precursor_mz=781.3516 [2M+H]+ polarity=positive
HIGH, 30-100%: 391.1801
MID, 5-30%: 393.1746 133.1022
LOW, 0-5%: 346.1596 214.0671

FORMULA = C19H26N4O3S
PRECURSOR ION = C38H53N8O6S2+
GROUPS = amide; sulfonamide; benzene ring; pyrazole
SMILES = CC(C)c1ccc(CNC(=O)C2c3cnn(C)c3CCN2S(C)(=O)=O)cc1
INSTRUMENT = Bruker timsTOF Pro 2
COLLISION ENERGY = 40 eV
CCS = 278.9
